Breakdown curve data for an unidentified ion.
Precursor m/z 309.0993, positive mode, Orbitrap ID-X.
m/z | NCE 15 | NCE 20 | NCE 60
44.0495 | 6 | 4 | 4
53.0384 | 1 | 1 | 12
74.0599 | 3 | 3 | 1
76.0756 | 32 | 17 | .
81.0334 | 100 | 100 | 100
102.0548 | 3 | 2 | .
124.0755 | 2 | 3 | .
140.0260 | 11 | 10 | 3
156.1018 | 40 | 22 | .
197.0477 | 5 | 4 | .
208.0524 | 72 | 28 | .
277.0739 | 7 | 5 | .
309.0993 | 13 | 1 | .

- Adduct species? [M+H]+
- Write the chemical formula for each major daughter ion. 156.1018 C8H14NO2+; 81.0334 C5H5O+; 76.0756 C3H10NO+; 53.0384 C4H5+
- Predicted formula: C15H17ClN2O3
- What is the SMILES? COCCN(Cc1ccoc1)C(=O)Nc1ccccc1Cl
